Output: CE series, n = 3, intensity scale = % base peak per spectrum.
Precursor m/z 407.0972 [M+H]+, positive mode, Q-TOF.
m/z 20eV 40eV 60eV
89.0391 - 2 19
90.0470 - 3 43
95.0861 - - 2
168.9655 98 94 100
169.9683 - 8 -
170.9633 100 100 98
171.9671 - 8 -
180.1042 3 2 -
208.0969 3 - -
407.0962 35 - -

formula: C19H23BrN2O3
smiles: CN(Cc1ccc(Br)cc1)C(=O)CN1C(=O)CC2(CCCCC2)C1=O
